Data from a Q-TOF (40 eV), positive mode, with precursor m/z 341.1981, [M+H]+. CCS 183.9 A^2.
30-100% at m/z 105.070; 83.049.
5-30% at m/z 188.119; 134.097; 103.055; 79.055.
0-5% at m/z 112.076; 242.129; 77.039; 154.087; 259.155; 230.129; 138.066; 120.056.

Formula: C19H24N4O2
Fragments: 188.119 C11H14N3+, 105.070 C8H9+, 103.055 C8H7+, 83.049 C5H7O+, 79.055 C6H7+
Diagnostic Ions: 77.039 = phenyl
Smiles: CC1CC1C(=O)NCCC(=O)Nc1ccnn1CCc1ccccc1
